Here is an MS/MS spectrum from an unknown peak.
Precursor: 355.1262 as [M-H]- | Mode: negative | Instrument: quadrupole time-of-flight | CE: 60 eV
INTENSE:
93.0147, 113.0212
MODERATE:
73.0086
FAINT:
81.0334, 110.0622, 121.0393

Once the [M-H]- adduct is accounted for, M = 355.1262 + 1.0073 = 356.1335 Da.
Accurate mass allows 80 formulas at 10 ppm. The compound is C20H18F2N2O2 (-0.4 ppm, 12 rings plus double bonds).
Diagnostic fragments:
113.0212 C6H3F2-, loss of C14H14N2O2
93.0147 C6H2F-, loss of C14H15FN2O2
73.0086 C6H-, loss of C14H16F2N2O2
The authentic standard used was 3,5-difluoro-N-[2-methyl-2-(2-phenyl-1,3-oxazol-4-yl)propyl]benzamide, C20H18F2N2O2, SMILES CC(C)(CNC(=O)c1cc(F)cc(F)c1)c1coc(-c2ccccc2)n1.
